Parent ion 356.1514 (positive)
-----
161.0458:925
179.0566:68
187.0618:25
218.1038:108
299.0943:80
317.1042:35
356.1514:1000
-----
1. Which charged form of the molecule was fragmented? [M+H]+
2. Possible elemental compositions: C18H18FN5O2 (-0.9 ppm), C17H25NO5S (-3.4 ppm), C21H25NS2 (+3.6 ppm); 29 CHNOPSFCl formulas within 5 ppm
3. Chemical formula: C18H18FN5O2
4. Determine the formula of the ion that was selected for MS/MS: C18H19FN5O2+
5. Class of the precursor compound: Phenylpropanoids and polyketides / Macrolactams
6. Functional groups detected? lactam, benzene ring, pyrazole, pyrimidine, aryl fluoride
7. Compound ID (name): Repotrectinib
8. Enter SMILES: CC1CNC(=O)c2cnn3ccc(nc23)NC(C)c2cc(F)ccc2O1
9. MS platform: Orbitrap ID-X
10. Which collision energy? NCE 20
